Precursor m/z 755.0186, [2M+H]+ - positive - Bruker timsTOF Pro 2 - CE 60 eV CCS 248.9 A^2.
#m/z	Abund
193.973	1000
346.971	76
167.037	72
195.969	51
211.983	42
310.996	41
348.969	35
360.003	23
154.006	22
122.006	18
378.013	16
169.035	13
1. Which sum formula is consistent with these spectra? C16H12ClN3O2S2
2. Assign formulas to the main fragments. 346.971 C15H8ClN2O2S2+; 167.037 C8H8ClN2+
3. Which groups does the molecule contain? amide, benzene ring, thiophene, thiazole, aryl chloride
4. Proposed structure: CNC(=O)c1ccc(Cl)c(NC(=O)c2csc(-c3cccs3)n2)c1
5. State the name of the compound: N-[2-chloro-5-(methylcarbamoyl)phenyl]-2-(thiophen-2-yl)-1,3-thiazole-4-carboxamide
